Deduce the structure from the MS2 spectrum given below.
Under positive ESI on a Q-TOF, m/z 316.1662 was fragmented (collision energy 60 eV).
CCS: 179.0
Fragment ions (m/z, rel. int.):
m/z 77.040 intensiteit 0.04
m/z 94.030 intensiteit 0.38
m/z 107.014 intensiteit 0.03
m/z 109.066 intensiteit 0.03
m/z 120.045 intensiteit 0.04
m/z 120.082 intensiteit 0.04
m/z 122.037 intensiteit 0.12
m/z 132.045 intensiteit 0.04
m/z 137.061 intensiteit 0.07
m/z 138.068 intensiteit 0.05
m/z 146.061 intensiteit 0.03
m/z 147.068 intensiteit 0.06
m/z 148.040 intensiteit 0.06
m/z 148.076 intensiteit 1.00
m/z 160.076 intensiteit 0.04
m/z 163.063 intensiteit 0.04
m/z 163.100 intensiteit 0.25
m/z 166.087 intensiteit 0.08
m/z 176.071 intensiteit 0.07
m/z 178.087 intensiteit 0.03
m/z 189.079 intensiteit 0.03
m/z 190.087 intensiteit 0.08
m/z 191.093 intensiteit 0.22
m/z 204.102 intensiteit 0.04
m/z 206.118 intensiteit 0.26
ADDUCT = [M+H]+
NEUTRAL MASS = 315.1583
PRECURSOR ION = C17H22N3O3+
FRAGMENTS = 206.118 C12H16NO2+; 191.093 C11H13NO2+; 163.100 C10H13NO+; 148.076 C9H10NO+; 94.030 C5H4NO+
FORMULA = C17H21N3O3
RDBE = 9
SMILES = COc1cc(OC)cc(N2CCC(NC(=O)c3ccc[nH]3)C2)c1
